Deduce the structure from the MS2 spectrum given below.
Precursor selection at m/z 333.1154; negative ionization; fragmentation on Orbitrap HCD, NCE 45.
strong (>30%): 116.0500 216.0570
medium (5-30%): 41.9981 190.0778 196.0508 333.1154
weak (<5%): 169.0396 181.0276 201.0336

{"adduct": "[M-H]-", "neutral_mass": "334.1230", "precursor_ion": "C19H14FN4O-", "formula": "C19H15FN4O", "rdbe": "14", "smiles": "Cc1c(C#N)cccc1C(=O)Nc1ccc(-n2ccnc2C)c(F)c1"}
